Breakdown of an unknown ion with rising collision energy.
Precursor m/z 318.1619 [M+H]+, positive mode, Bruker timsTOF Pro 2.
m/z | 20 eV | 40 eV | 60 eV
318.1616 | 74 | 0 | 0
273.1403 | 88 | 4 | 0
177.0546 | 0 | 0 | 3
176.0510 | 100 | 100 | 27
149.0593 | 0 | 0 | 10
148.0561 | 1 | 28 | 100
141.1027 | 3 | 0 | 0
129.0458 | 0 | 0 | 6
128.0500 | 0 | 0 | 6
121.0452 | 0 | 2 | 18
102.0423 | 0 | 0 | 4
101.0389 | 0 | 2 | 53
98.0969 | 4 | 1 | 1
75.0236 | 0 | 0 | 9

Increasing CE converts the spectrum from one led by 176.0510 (C10H7FNO+) to one led by 148.0561 (C9H7FN+).
FORMULA: C17H20FN3O2
SMILES: CC1(C(N)=O)CCCCN1Cc1ccc(-c2ncco2)cc1F
